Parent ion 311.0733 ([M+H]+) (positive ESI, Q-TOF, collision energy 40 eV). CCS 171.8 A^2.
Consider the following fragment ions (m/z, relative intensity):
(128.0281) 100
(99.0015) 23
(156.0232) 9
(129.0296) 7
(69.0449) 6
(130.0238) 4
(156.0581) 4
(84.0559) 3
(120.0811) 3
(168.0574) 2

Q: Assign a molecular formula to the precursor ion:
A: C13H16ClN4OS+
Q: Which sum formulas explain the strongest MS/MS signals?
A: 156.0581 C8H11ClN+; 156.0232 C5H6N3OS+; 128.0281 C4H6N3S+; 99.0015 C3H3N2S+; 84.0559 C3H6N3+
Q: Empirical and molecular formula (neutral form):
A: C13H15ClN4OS
Q: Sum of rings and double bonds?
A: 8
Q: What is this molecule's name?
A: N-(2-chloro-4,6-dimethylphenyl)-2-[(5-methyl-4H-1,2,4-triazol-3-yl)sulfanyl]acetamide
Q: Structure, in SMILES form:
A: N(C(=O)CSc1nnc(C)[nH]1)c1c(C)cc(C)cc1Cl
